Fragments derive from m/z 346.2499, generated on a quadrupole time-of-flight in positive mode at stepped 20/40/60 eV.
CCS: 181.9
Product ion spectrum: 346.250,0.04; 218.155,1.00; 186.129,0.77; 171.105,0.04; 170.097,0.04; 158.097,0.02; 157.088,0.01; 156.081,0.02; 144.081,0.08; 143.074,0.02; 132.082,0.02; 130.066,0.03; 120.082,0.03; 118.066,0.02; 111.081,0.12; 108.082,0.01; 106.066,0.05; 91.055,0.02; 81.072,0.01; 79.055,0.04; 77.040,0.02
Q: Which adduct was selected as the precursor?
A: [M+H]+
Q: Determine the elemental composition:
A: C20H31N3O2
Q: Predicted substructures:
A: amide, methoxy, tertiary amine, aniline nitrogen, benzene ring, piperidine
Q: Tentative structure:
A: COC1CCC(Nc2ccccc2CN2CCCC(C(N)=O)C2)CC1
